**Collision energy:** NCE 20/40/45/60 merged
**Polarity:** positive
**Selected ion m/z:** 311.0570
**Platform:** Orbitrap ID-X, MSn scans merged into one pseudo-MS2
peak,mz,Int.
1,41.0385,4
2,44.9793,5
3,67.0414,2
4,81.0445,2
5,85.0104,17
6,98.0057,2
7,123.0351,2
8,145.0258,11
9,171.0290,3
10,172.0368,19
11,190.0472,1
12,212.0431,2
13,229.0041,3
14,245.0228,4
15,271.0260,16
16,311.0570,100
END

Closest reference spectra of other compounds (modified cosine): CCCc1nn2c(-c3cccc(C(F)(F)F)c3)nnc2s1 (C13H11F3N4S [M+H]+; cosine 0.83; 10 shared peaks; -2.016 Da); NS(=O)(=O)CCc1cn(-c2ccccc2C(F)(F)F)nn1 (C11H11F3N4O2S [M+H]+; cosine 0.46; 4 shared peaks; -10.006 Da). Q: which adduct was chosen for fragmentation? [M+H]+. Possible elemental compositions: C7H17ClFN2O6P (+0.1 ppm), C13H9F3N4S (-0.9 ppm), C15H10ClF3N2 (+4.1 ppm); 45 CHNOPSFCl formulas within 5 ppm. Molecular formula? C13H9F3N4S. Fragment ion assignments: 271.0260 C10H6F3N4S+; 145.0258 C7H4F3+; 41.0385 C3H5+. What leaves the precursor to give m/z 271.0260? C3H4. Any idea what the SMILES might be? FC(F)(F)c1cccc(-c2nnc3sc(C4CC4)nn23)c1.
